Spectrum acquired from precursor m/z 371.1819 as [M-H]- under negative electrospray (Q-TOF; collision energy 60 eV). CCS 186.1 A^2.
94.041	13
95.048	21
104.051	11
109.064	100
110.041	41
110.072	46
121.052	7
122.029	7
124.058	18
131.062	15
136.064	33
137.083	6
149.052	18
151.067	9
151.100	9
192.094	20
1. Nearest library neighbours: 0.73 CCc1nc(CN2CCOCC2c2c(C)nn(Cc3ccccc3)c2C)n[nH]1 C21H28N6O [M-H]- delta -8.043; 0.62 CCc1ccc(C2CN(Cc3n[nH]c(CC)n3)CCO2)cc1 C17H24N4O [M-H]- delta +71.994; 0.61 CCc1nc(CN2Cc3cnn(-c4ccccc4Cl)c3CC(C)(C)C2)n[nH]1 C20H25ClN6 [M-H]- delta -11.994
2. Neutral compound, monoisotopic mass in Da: 372.1885
3. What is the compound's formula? C16H23F3N6O
4. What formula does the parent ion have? C16H22F3N6O-
5. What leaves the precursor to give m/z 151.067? C8H14F2N4O
6. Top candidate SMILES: CCc1nc(CN2CCOCC2c2c(C)nn(CC(F)(F)F)c2C)n[nH]1
